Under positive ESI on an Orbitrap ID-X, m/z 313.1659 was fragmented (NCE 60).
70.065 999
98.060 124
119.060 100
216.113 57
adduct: [M+H]+
candidate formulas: C17H20N4O2 (0.0 ppm), C13H25FO7 (+0.6 ppm), C14H24ClF3N2 (+2.0 ppm), C14H29FO2S2 (-2.2 ppm), C10H20N10S (-2.2 ppm); 17 CHNOPSFCl formulas within 5 ppm
formula: C17H20N4O2
smiles: c1(=O)cc(CC)[nH]c(-c2cccc(NC(=O)C3CCCN3)c2)n1
